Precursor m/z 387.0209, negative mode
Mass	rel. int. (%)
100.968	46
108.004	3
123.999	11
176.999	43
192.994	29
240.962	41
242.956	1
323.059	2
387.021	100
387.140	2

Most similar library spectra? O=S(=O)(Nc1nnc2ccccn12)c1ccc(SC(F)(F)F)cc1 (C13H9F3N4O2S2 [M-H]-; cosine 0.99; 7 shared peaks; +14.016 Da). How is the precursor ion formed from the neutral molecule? [M-H]-. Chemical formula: C14H11F3N4O2S2. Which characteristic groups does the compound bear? sulfonamide; thioether; benzene ring; pyridine; trifluoromethyl. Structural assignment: Cc1ccn2c(NS(=O)(=O)c3ccc(SC(F)(F)F)cc3)nnc2c1. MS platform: Bruker timsTOF Pro 2. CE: stepped 20/40/60 eV. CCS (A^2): 185.2.
